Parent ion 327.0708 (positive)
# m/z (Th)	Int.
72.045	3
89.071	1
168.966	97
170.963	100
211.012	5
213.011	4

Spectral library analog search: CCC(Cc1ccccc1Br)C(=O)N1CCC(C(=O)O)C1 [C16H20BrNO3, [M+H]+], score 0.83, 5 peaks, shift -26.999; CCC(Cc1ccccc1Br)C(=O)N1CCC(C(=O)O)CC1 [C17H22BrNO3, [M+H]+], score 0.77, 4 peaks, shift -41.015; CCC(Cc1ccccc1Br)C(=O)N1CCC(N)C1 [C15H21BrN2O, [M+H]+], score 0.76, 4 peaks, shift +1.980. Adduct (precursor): [M+H]+. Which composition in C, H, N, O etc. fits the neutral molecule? C14H19BrN2O2. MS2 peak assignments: 211.012 C10H12Br+; 168.966 C7H6Br+. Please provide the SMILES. CCC(Cc1ccccc1Br)C(=O)NCCC(N)=O. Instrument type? Bruker timsTOF Pro 2. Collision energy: 40 eV. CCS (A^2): 162.1.
